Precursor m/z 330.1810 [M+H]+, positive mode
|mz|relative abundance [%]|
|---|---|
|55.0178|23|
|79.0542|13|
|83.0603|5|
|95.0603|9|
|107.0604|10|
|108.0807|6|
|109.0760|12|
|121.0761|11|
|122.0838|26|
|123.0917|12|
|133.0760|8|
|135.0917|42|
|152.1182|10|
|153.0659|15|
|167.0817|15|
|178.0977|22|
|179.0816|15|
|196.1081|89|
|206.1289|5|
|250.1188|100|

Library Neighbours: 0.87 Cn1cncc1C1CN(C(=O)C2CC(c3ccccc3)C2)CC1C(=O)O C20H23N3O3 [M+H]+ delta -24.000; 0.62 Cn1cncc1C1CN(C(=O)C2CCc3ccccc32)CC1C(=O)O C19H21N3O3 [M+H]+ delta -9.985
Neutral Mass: 329.1739
Candidate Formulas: C18H23N3O3 (-0.7 ppm), C10H27N5O5S (+1.3 ppm), C14H27F3NO2P (+1.7 ppm), C13H23F4N3O2 (+3.3 ppm), C12H29Cl2N5O (-3.6 ppm); 17 CHNOPSFCl formulas within 5 ppm
Formula: C18H23N3O3
Precursor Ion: C18H24N3O3+
Fragments: 250.1188 C12H16N3O3+, 196.1081 C9H14N3O2+, 135.0917 C8H11N2+
Smiles: C1C(C(=O)O)C(c2cncn2C)CN1C(=O)C1CC2C=CC1CC2
Instrument: Orbitrap ID-X
Collision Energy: NCE 60
